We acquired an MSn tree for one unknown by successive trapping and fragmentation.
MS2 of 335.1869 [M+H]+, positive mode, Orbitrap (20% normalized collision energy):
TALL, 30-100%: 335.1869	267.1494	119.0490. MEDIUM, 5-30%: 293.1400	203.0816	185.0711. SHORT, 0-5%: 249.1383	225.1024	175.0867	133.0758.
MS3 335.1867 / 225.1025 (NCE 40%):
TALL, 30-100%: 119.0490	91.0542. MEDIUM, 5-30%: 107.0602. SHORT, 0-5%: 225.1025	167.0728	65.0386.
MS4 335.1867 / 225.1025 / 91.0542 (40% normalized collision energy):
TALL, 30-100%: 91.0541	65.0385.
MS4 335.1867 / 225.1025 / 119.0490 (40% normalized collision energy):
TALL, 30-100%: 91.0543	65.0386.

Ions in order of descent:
C20H23N4O+, minus C6H10N2 gives C14H13N2O+, minus C7H6N2O gives C7H7+
C20H23N4O+, minus C6H10N2 gives C14H13N2O+, minus C6H6N2 gives C8H7O+
Formula	C20H22N4O
Smiles	CC(C)N(Cc1ccccn1)C(=O)c1cccc(Cn2ccnc2)c1
